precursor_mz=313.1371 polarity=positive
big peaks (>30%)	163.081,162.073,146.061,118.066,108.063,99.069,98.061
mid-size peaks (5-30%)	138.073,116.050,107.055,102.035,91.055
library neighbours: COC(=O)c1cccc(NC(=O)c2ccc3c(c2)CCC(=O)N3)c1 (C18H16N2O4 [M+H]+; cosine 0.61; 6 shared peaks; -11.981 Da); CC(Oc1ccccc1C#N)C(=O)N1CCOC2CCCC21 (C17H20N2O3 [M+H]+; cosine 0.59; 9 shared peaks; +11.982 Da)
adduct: [M+H]+
formula: C15H18F2N2O3
rdbe: 7
groups: amide; methoxy; nitrile; benzene ring
smiles: COCCN(CC(F)F)C(=O)C(C)Oc1cccc(C#N)c1
instrument: Bruker timsTOF Pro 2
collision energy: 40 eV
